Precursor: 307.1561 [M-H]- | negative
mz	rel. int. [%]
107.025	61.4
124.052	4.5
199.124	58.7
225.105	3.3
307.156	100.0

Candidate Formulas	C10H21F5N4O (-0.6 ppm), C18H20N4O (-1.1 ppm), C18H25FOS (+7.7 ppm), C10H21FN6O4 (+8.3 ppm), C12H22F2N4O3 (-8.5 ppm); 22 CHNOPSFCl formulas within 10 ppm
Formula	C18H20N4O
Precursor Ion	C18H19N4O-
Groups	amide, benzene ring, indole, piperidine, imidazole
Smiles	O=C(Cc1ncc[nH]1)N1CCCCC1c1cc2ccccc2[nH]1
Instrument	Bruker timsTOF Pro 2
Collision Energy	20 eV
Ccs	182.9
